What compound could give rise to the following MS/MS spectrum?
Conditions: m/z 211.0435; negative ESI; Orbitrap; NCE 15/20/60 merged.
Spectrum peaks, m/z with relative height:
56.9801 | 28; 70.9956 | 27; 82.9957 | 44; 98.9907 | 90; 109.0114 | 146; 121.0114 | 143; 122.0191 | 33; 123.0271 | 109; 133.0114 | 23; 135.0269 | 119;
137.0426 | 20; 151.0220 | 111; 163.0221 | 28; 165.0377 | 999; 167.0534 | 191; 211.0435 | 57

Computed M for [M-H]-: 211.0435 + 1.0073 = 212.0508
The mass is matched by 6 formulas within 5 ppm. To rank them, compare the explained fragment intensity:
C10H12O3S +0.3 ppm, 100%
C5H13ClN4OS +4.3 ppm, 14%
C8H14F2S2 +1.3 ppm, 5%
C8H6F2N4O -0.9 ppm, 0%
C11H5FN4 +4.5 ppm, 0%
Assigning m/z 165.0377 as C9H9OS- works for C10H12O3S; the same peak has no subformula in C5H13ClN4OS.
best_formula=C10H12O3S ppm_error=+0.3 rdbe=5
Product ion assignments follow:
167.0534 C9H11OS-, loss of carbon dioxide (CO2)
165.0377 C9H9OS-, loss of formic acid (or H2O + CO) (CH2O2)
135.0269 C8H7S-, loss of C2H4O3
121.0114 C7H5S-, loss of C3H6O3
109.0114 C6H5S-, loss of C4H6O3
Candidate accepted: O=C(O)C1(c2cccs2)CCOCC1, C10H12O3S.
